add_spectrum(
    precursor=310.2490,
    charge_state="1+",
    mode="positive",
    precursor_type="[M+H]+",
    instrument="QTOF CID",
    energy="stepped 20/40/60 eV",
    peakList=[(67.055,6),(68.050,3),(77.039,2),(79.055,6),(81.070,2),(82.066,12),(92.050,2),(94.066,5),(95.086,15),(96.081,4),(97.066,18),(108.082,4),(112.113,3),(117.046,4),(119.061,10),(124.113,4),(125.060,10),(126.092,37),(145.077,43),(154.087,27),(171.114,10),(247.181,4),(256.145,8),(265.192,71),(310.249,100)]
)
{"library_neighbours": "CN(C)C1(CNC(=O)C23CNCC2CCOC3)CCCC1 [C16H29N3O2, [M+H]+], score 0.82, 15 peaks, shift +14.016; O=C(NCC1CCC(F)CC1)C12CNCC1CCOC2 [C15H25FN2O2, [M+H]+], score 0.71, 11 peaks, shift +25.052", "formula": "C17H31N3O2", "precursor_ion": "C17H32N3O2+", "smiles": "CN(C)C1(CNC(=O)C23CNCC2CCOC3)CCCCC1"}
